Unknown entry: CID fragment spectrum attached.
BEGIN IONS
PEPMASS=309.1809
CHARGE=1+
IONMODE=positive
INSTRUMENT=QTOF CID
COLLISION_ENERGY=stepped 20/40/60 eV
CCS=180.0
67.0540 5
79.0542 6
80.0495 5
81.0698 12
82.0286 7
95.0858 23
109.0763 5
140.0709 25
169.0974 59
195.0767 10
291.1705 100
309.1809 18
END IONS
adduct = [M+H]+
neutral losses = H2O (water) to 291.1705
formula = C16H24N2O4
smiles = COCc1cc(C2CN(C(=O)CC3CCCCC3O)C2)no1
